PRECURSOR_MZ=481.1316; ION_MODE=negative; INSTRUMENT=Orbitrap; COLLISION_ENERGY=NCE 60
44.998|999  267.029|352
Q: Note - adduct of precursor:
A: [M+HCOO]-
Q: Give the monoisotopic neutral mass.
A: 436.1336
Q: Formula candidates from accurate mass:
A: C20H25ClN4O3S (-0.4 ppm), C13H21F5N6O3S (+4.1 ppm), C17H32Cl2F2N2S2 (-4.1 ppm), C14H21FN6O9 (-4.6 ppm); 125 CHNOPSFCl formulas within 5 ppm
Q: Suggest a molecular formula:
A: C20H25ClN4O3S
Q: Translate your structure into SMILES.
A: C1CN(c2cc(-c3ncc(C)cc3C)c(Cl)cn2)CCN1C(=O)CCS(C)(=O)=O
